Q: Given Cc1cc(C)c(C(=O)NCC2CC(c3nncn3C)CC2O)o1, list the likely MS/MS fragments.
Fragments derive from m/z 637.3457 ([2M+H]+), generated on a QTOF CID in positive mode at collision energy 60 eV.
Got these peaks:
90.0463  0.04
123.0435  1.00 C7H7O2+
162.1023  0.24 C9H12N3+
179.1303  0.33 C9H15N4+
205.1084  0.69 C10H13N4O+
301.1673  0.61 C16H21N4O2+
